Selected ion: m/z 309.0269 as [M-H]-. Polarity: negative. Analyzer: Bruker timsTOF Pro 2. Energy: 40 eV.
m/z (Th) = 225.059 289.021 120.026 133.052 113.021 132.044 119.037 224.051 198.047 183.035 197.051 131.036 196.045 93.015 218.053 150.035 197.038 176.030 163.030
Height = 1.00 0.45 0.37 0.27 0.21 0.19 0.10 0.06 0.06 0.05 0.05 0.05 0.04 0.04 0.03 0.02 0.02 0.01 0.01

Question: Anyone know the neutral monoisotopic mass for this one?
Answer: 310.0336
Question: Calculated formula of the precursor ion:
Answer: C12H7F2N4O2S-
Question: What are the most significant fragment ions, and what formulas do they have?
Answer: 289.021 C12H6FN4O2S-; 133.052 C6H5N4-; 131.036 C6H3N4-; 113.021 C6H3F2-; 93.015 C6H2F-
Question: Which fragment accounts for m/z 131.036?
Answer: C6H3N4-
Question: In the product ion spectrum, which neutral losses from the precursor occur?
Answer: FH (hydrogen fluoride) to 289.021
Question: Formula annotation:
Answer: C12H8F2N4O2S
Question: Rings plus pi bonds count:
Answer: 10
Question: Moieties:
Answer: aniline nitrogen, sulfonamide, benzene ring, pyridine, aryl fluoride
Question: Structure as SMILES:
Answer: O=S(=O)(Nc1ccc2nncn2c1)c1ccc(F)cc1F
Question: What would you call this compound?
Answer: 2,4-difluoro-N-{[1,2,4]triazolo[4,3-a]pyridin-6-yl}benzene-1-sulfonamide
